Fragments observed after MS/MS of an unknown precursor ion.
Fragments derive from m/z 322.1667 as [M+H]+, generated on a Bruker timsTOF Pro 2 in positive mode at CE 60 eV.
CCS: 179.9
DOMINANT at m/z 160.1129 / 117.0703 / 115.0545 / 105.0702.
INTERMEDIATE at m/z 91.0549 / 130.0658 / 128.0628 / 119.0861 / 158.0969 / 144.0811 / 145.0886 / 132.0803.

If [M+H]+ is correct, the neutral compound is 322.1667 - 1.0073 = 321.1594 Da.
Mass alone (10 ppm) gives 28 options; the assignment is C18H19N5O, error +1.4 ppm, RDBE 12.
Fragment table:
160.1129 C11H14N+, loss of C7H6N4O
130.0658 C9H8N+, loss of C9H12N4O
128.0628 C10H8+, loss of C8H12N5O
117.0703 C9H9+, loss of C9H11N5O
115.0545 C9H7+, loss of C9H13N5O
105.0702 C8H9+, loss of C10H11N5O
91.0549 C7H7+, loss of C11H13N5O; benzyl/tropylium
Formula C18H19N5O - structure CC(C(=O)Nc1ccnc2ccnn12)N1CCc2ccccc2C1.
